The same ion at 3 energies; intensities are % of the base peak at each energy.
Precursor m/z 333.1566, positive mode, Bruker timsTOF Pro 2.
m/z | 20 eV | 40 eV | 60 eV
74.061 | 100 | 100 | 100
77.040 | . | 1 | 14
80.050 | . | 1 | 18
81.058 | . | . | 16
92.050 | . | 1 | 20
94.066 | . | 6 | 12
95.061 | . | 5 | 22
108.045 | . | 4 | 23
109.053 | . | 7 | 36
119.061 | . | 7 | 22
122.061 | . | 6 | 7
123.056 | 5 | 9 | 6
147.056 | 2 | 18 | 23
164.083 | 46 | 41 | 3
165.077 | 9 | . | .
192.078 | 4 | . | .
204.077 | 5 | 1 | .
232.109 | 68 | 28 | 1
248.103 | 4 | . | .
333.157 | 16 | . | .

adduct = [M+H]+
fragments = 232.109 C12H14N3O2+; 164.083 C8H10N3O+; 147.056 C8H7N2O+; 119.061 C7H7N2+; 108.045 C6H6NO+; 95.061 C5H7N2+; 94.066 C6H8N+; 92.050 C6H6N+
formula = C16H20N4O4
smiles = COCC(N)C(=O)Nc1ccc(OCc2noc(C3CC3)n2)cc1
